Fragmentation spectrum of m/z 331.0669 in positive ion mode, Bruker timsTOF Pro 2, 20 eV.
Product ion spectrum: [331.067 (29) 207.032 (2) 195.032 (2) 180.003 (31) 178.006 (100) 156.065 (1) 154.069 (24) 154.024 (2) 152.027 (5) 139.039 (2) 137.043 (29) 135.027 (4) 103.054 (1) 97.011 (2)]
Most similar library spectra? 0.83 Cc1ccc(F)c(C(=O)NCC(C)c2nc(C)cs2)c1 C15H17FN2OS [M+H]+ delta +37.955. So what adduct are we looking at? [M+H]+. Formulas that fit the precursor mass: C17H15ClN2OS (+0.8 ppm), C15H14N4OS2 (-3.9 ppm), C14H13ClF6 (-4.2 ppm); 96 CHNOPSFCl formulas within 10 ppm. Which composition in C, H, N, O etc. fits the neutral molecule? C17H15ClN2OS. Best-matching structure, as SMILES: O=C(c1[nH]c2ccccc2c1Cl)N1CC(Cc2ccsc2)C1.
